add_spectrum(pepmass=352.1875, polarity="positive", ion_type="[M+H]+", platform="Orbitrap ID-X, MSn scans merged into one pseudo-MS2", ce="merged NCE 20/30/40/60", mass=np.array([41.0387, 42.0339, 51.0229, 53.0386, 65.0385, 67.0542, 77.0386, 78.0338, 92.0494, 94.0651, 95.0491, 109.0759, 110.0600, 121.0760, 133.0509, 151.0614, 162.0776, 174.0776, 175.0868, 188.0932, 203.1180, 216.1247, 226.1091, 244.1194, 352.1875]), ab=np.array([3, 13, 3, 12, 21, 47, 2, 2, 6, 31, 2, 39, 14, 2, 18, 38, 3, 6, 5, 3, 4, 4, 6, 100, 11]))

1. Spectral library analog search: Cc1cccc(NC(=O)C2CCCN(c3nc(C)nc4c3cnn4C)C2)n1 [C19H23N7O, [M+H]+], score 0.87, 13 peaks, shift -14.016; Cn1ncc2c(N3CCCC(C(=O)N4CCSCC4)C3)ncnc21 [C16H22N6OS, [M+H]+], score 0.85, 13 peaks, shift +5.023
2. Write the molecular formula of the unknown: C18H21N7O
3. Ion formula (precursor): C18H22N7O+
4. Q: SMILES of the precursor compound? n1(C)ncc2c(N3CCCC(C(=O)Nc4ccc(C)cn4)C3)ncnc21
